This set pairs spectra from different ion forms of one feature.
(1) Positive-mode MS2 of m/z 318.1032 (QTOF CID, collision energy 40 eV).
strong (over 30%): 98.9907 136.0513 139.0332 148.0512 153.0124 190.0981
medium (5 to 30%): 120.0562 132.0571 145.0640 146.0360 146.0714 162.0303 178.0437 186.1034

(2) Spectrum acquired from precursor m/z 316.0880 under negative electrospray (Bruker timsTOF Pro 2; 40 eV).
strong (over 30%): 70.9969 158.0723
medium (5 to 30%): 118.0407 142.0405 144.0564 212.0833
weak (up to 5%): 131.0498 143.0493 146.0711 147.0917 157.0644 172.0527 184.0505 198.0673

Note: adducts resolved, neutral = 317.0959 from 318.1032 as [M+H]+, 317.0953 from 316.0880 as [M-H]-.
FORMULA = C14H15N5O2S
FRAGMENTS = from the [M-H]- precursor, 158.0723 C9H8N3-; 147.0917 C9H11N2-; 146.0711 C8H8N3-; 144.0564 C8H6N3-; 118.0407 C6H4N3-
SMILES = Cc1nnsc1C(=O)N1CC(C)(C)C(=O)Nc2ccncc21
NAME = 3,3-dimethyl-5-(4-methyl-1,2,3-thiadiazole-5-carbonyl)-1H,2H,3H,4H,5H-pyrido[3,4-b][1,4]diazepin-2-one
